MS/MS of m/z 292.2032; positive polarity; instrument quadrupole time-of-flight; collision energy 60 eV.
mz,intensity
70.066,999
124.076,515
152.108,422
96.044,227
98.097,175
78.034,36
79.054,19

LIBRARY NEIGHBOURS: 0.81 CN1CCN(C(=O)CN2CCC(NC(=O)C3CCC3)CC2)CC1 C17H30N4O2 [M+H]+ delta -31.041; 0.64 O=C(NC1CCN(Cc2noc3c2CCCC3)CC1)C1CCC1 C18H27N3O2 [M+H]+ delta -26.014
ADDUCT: [M+H]+
CANDIDATE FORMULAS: C13H26FN3O3 (+0.4 ppm), C16H25N3O2 (+4.3 ppm), C11H23F2N7 (-8.2 ppm), C21H25N (-9.5 ppm); 10 CHNOPSFCl formulas within 10 ppm
FORMULA: C16H25N3O2
PRECURSOR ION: C16H26N3O2+
FRAGMENTS: 152.108 C9H14NO+; 124.076 C7H10NO+; 98.097 C6H12N+; 96.044 C5H6NO+; 78.034 C5H4N+; 70.066 C4H8N+
SMILES: CN(C)CCC1CCCN1C(=O)CCn1ccccc1=O
